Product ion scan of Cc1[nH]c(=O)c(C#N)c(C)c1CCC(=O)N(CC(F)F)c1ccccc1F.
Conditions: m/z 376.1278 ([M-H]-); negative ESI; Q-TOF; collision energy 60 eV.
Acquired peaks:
110.042  24
114.036  6
134.041  100
154.048  28
159.056  7
161.072  4
174.054  28
